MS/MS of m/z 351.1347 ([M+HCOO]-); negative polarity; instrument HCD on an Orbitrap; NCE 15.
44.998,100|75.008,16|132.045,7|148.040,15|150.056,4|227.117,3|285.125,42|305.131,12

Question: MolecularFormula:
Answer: C16H19FN2O3
Question: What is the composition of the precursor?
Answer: C17H20FN2O5-
Question: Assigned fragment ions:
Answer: 305.131 C16H18FN2O3-, 285.125 C16H17N2O3-, 150.056 C8H8NO2-, 148.040 C8H6NO2-, 132.045 C8H6NO-
Question: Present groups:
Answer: amide; alcohol; benzene ring; aryl fluoride
Question: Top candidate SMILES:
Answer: Cn1cccc1C(O)CCNC(=O)COc1ccccc1F
